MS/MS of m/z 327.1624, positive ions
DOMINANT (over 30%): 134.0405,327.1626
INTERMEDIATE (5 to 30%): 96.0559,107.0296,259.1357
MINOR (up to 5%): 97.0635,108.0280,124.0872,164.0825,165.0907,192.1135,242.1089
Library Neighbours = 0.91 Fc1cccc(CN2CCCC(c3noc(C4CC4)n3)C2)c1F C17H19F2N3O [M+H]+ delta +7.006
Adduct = [M+H]+
Formula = C18H19FN4O
Smiles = N#Cc1cc(F)ccc1CN1CCCC(c2noc(C3CC3)n2)C1
Instrument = Bruker timsTOF Pro 2
Collision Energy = 20/40/60 eV combined
Ccs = 180.4
